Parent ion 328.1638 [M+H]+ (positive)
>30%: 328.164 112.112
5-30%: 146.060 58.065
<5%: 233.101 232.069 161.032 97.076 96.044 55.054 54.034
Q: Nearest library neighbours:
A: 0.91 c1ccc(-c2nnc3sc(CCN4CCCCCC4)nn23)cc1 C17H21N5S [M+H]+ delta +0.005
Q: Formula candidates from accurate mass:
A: C13H21F4N3O2 (-1.4 ppm), C11H26N3O6P (+1.8 ppm), C16H20F3N3O (+2.1 ppm), C15H25ClF3NO (-3.5 ppm); 18 CHNOPSFCl formulas within 5 ppm
Q: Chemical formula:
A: C16H20F3N3O
Q: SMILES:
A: O=C(CN1CCCCCC1)NN=Cc1cccc(C(F)(F)F)c1
Q: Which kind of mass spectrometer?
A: Orbitrap ID-X
Q: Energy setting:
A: merged NCE 20/45/60
